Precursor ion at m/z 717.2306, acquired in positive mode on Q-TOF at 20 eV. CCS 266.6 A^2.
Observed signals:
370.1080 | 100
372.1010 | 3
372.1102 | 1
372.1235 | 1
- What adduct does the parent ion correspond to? [2M+Na]+
- Neutral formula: C18H21NO4S
